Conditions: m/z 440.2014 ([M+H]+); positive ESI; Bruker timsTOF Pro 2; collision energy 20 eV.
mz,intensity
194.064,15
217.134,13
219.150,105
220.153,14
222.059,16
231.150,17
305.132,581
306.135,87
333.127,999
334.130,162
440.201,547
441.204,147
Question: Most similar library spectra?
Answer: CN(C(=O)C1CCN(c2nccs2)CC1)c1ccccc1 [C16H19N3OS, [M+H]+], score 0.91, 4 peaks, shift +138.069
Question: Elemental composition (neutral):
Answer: C24H29N3O3S
Question: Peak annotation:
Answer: 333.127 C17H21N2O3S+; 219.150 C13H19N2O+
Question: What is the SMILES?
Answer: Cc1ccc(NC(=O)CSCC(=O)N2CCC(C(=O)NCc3ccccc3)CC2)cc1
